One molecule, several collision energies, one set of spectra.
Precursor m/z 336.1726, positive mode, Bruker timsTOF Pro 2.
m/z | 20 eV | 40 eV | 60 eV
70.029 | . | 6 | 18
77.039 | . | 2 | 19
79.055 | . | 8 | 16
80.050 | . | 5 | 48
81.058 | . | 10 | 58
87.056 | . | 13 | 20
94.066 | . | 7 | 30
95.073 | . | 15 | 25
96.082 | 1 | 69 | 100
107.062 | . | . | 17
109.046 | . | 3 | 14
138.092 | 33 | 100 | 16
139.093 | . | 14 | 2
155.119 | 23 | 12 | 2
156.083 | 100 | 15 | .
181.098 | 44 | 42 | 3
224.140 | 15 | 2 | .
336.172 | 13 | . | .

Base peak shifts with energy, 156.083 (C8H11FNO+) first, then 96.082 (C6H10N+) at the top of the ramp.
1. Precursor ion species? [M+H]+
2. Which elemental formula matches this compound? C17H22FN3O3
3. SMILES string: Cc1noc(C)c1CC(C)NC(=O)NCCOc1cccc(F)c1
